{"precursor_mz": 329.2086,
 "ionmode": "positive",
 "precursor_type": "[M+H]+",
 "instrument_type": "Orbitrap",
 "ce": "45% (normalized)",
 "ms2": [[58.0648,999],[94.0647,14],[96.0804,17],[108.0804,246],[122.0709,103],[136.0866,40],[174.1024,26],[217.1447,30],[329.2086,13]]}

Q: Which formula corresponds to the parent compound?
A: C17H24N6O
Q: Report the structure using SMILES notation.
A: Cc1ccc(N2CC3CN(Cc4nc(C(C)C)no4)CC3C2)nn1
